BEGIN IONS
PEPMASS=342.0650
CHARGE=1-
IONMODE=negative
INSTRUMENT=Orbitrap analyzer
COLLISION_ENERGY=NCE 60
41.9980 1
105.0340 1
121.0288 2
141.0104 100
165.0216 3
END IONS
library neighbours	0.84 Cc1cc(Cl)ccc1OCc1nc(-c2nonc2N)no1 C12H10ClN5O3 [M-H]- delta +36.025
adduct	[M-H]-
neutral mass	343.0724
formula	C17H14ClN3O3
smiles	Cc1cc(Cl)ccc1OCC(=O)Nc1nonc1-c1ccccc1
name	2-(4-chloro-2-methylphenoxy)-N-(4-phenyl-1,2,5-oxadiazol-3-yl)acetamide
